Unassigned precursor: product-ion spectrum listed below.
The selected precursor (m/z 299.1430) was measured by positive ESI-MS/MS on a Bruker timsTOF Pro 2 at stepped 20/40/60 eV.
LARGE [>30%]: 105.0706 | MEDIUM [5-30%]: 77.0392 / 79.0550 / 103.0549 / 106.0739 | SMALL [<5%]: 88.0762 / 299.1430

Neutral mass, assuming [M+H]+: 299.1430 - 1.0073 = 298.1357 Da.
Got 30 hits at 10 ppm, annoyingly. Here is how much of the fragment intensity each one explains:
C12H16F2N6O +1.2 ppm, 100%
C14H22N2O3S +2.0 ppm, 100%
C9H17F3N6O2 -2.6 ppm, 100%
C11H20F2N2O5 +5.7 ppm, 100%
Coverage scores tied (C14H22N2O3S, C12H16F2N6O); formula set to C14H22N2O3S (+2.0 ppm, RDBE 5).
Annotated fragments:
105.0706 C8H9+, loss of C6H14N2O3S
103.0549 C8H7+, loss of C6H16N2O3S
88.0762 C4H10NO+, loss of C10H13NO2S
79.0550 C6H7+, loss of C8H16N2O3S
77.0392 C6H5+, loss of C8H18N2O3S; phenyl
Fragment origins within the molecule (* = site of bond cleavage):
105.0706 *Cc1ccc(C)cc1
103.0549 *Cc1ccc(C)cc1
88.0762 *N1CCOCC1
79.0550 *c1ccc(*)cc1
The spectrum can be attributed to [(4-methylphenyl)methyl][2-(morpholine-4-sulfonyl)ethyl]amine, C14H22N2O3S, Cc1ccc(CNCCS(=O)(=O)N2CCOCC2)cc1.
